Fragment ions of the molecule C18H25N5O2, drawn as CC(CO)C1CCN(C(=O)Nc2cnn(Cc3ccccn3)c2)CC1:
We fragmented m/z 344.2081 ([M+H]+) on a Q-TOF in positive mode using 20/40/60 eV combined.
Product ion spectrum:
201.078 100 C10H9N4O+
344.209 89 C18H26N5O2+
92.051 43 C6H6N+
144.139 17 C8H18NO+
Ion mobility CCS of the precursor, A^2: 190.6
